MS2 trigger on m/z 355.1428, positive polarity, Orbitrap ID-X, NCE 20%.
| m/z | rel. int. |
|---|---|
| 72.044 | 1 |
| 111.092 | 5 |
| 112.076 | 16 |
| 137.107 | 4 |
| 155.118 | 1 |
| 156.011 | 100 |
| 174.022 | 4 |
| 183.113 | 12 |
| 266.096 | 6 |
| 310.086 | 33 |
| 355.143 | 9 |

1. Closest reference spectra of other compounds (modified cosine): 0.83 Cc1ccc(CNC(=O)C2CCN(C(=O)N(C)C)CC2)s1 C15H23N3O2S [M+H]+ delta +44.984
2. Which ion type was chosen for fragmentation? [M+H]+
3. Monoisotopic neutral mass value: 354.1362
4. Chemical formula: C15H22N4O4S
5. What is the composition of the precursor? C15H23N4O4S+
6. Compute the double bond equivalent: 7
7. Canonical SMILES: CC(NC(=O)C1CCN(C(=O)N(C)C)CC1)c1ncc(C(=O)O)s1
8. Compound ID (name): 2-(1-{[1-(dimethylcarbamoyl)piperidin-4-yl]formamido}ethyl)-1,3-thiazole-5-carboxylic acid
